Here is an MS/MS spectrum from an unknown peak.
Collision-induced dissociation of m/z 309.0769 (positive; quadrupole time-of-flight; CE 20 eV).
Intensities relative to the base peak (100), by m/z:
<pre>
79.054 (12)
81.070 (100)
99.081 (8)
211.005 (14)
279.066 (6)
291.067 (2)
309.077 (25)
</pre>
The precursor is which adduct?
[M+H]+
Determine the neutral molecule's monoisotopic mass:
308.0694
What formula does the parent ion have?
C13H16F3O3S+
Major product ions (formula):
279.066 C12H14F3O2S+; 211.005 C7H6F3O2S+; 99.081 C6H11O+; 81.070 C6H9+; 79.054 C6H7+
Peak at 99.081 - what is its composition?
C6H11O+
Losses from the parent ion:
CH2O (formaldehyde) to 279.066
What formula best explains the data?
C13H15F3O3S
Sum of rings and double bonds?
5
Contained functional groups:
benzene ring; trifluoromethyl
Name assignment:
2-{[3-(trifluoromethyl)benzenesulfonyl]methyl}oxane
Identify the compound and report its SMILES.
c1ccc(C(F)(F)F)cc1S(=O)(=O)CC1CCCCO1
